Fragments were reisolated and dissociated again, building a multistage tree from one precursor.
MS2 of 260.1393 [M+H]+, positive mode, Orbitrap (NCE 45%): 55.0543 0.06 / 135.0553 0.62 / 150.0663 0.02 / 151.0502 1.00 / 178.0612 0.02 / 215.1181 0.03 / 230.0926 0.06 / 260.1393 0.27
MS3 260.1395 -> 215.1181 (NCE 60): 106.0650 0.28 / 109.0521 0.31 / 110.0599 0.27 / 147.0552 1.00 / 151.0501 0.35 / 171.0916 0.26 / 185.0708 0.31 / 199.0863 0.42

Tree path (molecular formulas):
C14H18N3O2+ -(CH3NO)-> C13H15N2O+
- Based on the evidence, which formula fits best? C14H17N3O2
- What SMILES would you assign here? COc1cc(-c2noc(C(C)(C)C3CC3)n2)ccn1
